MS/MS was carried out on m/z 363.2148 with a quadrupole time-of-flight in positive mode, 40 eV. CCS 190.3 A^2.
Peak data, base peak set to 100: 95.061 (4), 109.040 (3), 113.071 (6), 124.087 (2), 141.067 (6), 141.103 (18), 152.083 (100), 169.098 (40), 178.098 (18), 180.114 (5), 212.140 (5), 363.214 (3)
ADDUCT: [M+H]+
NEUTRAL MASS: 362.2066
FRAGMENTS: 169.098 C8H13N2O2+; 152.083 C7H10N3O+; 141.103 C7H13N2O+
FORMULA: C17H26N6O3
SMILES: COc1ccnc(N2CCN(CCCN3C(=O)NC(C)(C)C3=O)CC2)n1
NAME: 3-{3-[4-(4-methoxypyrimidin-2-yl)piperazin-1-yl]propyl}-5,5-dimethylimidazolidine-2,4-dione
